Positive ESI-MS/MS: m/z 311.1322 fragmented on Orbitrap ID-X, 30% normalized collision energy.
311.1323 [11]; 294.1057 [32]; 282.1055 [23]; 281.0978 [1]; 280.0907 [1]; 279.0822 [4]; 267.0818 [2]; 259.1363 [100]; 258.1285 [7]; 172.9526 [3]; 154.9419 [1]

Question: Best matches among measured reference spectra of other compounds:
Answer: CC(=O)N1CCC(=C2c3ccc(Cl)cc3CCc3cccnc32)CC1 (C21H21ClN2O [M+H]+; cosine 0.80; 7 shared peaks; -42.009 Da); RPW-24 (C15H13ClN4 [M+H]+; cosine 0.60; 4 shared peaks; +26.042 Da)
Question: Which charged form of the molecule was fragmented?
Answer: [M+H]+
Question: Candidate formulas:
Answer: C17H18N4S (-0.9 ppm), C11H17F3N4O3 (-1.1 ppm), C6H18ClF3N8O (+1.6 ppm), C18H24Cl2 (-1.9 ppm), C19H19ClN2 (+4.0 ppm); 20 CHNOPSFCl formulas within 5 ppm
Question: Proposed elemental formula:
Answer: C19H19ClN2
Question: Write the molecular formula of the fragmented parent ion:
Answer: C19H20ClN2+
Question: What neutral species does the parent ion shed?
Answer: H3N (ammonia) to 294.1057
Question: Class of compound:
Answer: Organoheterocyclic compounds / Benzocycloheptapyridines
Question: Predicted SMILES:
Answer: Clc1ccc2c(c1)CCc1cccnc1C2=C1CCNCC1
Question: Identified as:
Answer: Desloratadine
